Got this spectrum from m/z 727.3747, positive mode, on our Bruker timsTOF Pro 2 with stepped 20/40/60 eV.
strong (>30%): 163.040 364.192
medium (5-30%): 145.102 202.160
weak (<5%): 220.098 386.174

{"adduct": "[2M+H]+", "formula": "C23H25NO3", "fragments": "364.192 C23H26NO3+, 202.160 C14H20N+, 163.040 C9H7O3+, 145.102 C11H13+", "rdbe": "12", "smiles": "C1C(c2ccccc2C)CC1N(C(=O)c1ccc(CC(=O)O)cc1)C1CC1", "name": "2-(4-{cyclopropyl[3-(2-methylphenyl)cyclobutyl]carbamoyl}phenyl)acetic acid"}
